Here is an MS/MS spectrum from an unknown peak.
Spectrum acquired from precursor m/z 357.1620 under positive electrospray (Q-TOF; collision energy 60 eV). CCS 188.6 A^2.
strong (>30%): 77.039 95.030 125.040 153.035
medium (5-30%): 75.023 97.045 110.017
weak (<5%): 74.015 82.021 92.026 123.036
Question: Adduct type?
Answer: [M+H]+
Question: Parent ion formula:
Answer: C20H22FN2O3+
Question: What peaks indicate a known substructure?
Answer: 77.039 = phenyl
Question: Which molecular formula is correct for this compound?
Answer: C20H21FN2O3
Question: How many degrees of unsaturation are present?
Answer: 11
Question: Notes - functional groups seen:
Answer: amide, methoxy, benzene ring, piperidine, aryl fluoride
Question: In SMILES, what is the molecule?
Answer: COc1ccc(C(=O)N2CCCC(C(=O)Nc3ccccc3)C2)cc1F
